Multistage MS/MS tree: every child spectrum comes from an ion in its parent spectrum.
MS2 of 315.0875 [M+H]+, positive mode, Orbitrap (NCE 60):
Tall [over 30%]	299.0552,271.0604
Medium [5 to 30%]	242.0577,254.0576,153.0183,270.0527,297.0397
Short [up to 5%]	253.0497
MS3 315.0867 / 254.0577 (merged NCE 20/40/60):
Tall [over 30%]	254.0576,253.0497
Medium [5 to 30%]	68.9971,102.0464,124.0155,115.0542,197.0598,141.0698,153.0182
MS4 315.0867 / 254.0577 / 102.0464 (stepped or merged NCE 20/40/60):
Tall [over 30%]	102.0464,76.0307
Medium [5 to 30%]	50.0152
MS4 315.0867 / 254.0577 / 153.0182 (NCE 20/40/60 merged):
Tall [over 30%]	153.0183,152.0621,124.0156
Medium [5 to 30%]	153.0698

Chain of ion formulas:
C17H15O6+, minus C2H5O2 gives C15H10O4+, minus C7H4O4 gives C8H6+
{"formula": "C17H14O6", "class": "O-methylated flavonoids", "smiles": "c1c(O)cc2oc(-c3ccc(OC)c(OC)c3)cc(=O)c2c1O", "name": "4'-METHYLCHRYSOERIOL", "reported_from": "Artemisia ludoviciana, Artemisia frigida"}
